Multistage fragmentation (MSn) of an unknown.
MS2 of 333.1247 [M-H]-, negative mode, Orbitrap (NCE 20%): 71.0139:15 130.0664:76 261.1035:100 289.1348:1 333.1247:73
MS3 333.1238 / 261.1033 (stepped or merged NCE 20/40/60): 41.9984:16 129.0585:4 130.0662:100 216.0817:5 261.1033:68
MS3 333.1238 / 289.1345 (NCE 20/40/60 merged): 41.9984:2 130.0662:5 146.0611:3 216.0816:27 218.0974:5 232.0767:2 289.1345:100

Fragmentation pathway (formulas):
C20H17N2O3-, minus C3H4O2 gives C17H13N2O-
C20H17N2O3-, minus CO2 gives C19H17N2O-
{"formula": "C20H18N2O3", "name": "3-[1-(2-methyl-1H-indol-3-yl)-3-oxo-1,3-dihydro-2H-isoindol-2-yl]propanoic acid", "smiles": "Cc1[nH]c2ccccc2c1C1c2ccccc2C(=O)N1CCC(=O)O"}
